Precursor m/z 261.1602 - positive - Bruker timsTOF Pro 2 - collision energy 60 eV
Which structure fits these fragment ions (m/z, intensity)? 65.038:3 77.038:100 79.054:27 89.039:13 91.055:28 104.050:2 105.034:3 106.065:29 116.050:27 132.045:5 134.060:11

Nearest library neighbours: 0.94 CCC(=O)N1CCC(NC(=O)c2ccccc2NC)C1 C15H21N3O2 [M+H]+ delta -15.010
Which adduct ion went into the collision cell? [M+H]+
Formulas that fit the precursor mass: C15H20N2O2 (+1.7 ppm), C12H21FN2O3 (-2.7 ppm), C14H25ClO2 (-5.3 ppm), C8H17FN8O (+7.6 ppm); 8 CHNOPSFCl formulas within 10 ppm
State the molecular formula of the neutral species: C15H20N2O2
Precursor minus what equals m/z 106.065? C8H13NO2
Which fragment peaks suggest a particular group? 105.034 = benzoyl; 77.038 = phenyl
Structure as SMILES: CNc1ccccc1C(=O)N1CCOC2CCCC21
Assigned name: rac-2-[(4aR,7aS)-octahydrocyclopenta[b][1,4]oxazine-4-carbonyl]-N-methylaniline
